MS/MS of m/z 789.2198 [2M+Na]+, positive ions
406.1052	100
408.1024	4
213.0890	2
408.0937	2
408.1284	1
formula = C19H18ClN5O2
rdbe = 13
instrument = Bruker timsTOF Pro 2
collision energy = 40 eV
ccs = 274.1
